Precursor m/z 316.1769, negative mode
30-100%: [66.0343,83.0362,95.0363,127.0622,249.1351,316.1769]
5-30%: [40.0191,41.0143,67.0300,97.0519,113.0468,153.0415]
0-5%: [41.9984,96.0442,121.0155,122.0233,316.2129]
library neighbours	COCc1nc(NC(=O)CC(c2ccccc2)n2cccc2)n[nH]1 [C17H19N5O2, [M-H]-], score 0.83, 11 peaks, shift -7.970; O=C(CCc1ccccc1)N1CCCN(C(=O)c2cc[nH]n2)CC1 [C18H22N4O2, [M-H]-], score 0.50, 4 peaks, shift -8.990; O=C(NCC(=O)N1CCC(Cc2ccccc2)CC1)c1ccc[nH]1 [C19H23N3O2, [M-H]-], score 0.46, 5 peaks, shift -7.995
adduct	[M-H]-
formula	C16H23N5O2
groups	amide, methoxy
smiles	COCc1nc(NC(=O)CC2(n3cccc3)CCCCC2)n[nH]1
instrument	Orbitrap ID-X, MSn scans merged into one pseudo-MS2
collision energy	merged NCE 20/40/45/60
